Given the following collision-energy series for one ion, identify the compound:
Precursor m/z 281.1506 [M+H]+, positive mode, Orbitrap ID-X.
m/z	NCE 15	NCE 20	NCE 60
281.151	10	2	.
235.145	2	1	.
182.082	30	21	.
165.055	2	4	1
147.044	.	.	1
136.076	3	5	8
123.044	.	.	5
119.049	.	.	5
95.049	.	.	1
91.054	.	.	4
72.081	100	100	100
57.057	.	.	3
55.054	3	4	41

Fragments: 182.082 C9H12NO3+, 72.081 C4H10N+, 55.054 C4H7+
Formula: C14H20N2O4
Name: Val-Tyr
Smiles: CC(C)C(N)C(=O)NC(Cc1ccc(O)cc1)C(=O)O
